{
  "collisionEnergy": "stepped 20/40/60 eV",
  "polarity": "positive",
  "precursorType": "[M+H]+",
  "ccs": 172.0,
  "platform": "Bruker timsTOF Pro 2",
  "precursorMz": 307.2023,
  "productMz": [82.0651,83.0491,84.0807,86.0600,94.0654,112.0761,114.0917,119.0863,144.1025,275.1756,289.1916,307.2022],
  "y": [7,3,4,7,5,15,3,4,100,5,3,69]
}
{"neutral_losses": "CH4O (methanol) to 275.1756", "formula": "C17H26N2O3", "groups": "amide; alcohol; methoxy; tertiary amine; benzene ring; pyrrolidine", "smiles": "OCC1CC(OC)CN1CC(=O)NCCc1ccccc1C"}
